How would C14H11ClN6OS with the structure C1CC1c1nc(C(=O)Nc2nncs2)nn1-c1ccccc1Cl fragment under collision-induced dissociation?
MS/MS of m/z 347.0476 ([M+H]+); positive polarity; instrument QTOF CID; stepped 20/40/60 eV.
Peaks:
99.000	303;
111.000	301 <C6H4Cl+>;
151.006	608;
220.064	359 <C11H11ClN3+>;
246.043	1000 <C12H9ClN3O+>;
347.048	780 <C14H12ClN6OS+>
